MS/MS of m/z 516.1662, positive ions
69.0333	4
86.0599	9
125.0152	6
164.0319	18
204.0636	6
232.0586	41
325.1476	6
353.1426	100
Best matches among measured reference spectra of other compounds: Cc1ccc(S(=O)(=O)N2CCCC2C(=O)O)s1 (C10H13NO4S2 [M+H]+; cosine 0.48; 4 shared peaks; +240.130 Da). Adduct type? [M+H]+. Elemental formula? C27H25ClF3N3O2. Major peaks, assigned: 232.0586 C10H9F3NO2+; 164.0319 C6H5F3NO+; 86.0599 C4H8NO+. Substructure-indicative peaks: 125.0152 = chlorobenzyl. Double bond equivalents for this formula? 15. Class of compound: Stilbenes. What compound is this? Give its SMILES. CC(NC(=O)C(C)(C)Oc1ccc(C(F)(F)F)cn1)C(Cc1ccc(Cl)cc1)c1cccc(C#N)c1. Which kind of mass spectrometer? Orbitrap ID-X. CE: NCE 20%.
